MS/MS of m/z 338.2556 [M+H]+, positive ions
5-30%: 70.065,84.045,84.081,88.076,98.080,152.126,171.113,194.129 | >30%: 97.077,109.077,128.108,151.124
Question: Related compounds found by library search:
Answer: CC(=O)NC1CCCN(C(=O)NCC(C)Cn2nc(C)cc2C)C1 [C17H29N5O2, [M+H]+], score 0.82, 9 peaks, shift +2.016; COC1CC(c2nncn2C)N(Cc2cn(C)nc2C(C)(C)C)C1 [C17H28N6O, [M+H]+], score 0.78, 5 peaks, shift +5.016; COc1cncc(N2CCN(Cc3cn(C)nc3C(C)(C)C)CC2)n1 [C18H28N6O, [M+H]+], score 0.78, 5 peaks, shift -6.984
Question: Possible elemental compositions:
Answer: C17H31N5O2 (+1.6 ppm), C14H32FN5O3 (-1.8 ppm), C12H32ClN9 (+4.2 ppm), C16H35NO6 (+5.6 ppm), C15H30F3N5 (+8.9 ppm); 10 CHNOPSFCl formulas within 10 ppm
Question: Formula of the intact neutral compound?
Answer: C17H31N5O2
Question: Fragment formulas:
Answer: 151.124 C9H15N2+, 109.077 C6H9N2+, 97.077 C5H9N2+
Question: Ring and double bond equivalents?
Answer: 5
Question: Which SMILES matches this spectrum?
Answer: Cc1cc(C)n(CC(C)CNC(=O)NCC(C)N2CCOCC2)n1
Question: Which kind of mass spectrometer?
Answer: Bruker timsTOF Pro 2
Question: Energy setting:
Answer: 60 eV
Question: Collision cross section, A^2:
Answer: 182.8
